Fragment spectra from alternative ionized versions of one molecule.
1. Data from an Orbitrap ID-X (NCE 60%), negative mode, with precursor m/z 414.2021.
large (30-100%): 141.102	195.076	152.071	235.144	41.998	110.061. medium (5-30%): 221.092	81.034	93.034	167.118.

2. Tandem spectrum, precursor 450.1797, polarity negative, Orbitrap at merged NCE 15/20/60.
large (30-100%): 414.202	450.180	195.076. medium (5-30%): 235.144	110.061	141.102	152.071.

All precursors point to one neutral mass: 415.2094 from 414.2021 as [M-H]-; 415.2103 from 450.1797 as [M+Cl]-.
Formula: C22H29N3O5
Fragments: from the [M+Cl]- precursor, 414.202 C22H28N3O5-; 235.144 C13H19N2O2-; 195.076 C9H11N2O3-; 141.102 C7H13N2O-; 110.061 C6H8NO-
Smiles: COC(=O)c1c(C)[nH]c(C(=O)N2CCC(CC(=O)NCc3ccc(C)o3)CC2)c1C
